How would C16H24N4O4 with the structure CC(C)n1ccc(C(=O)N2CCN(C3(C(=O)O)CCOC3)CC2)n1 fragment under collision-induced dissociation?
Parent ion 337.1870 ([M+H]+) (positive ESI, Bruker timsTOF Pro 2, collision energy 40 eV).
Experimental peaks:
137.0717 100
95.0247 100
206.1294 8
155.1180 8
180.1134 7
291.1813 5
164.0841 4
84.0689 2
Collision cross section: 183.1
